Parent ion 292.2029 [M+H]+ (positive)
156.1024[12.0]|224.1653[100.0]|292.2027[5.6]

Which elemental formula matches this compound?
C16H25N3O2
Assign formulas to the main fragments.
224.1653 C13H22NO2+; 156.1024 C8H14NO2+
Predicted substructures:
amide, piperidine, pyrazole
Tentative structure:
O=C(COC1CCCC1)N1CCCCC1Cn1cccn1
Instrument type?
Bruker timsTOF Pro 2
CE:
20 eV
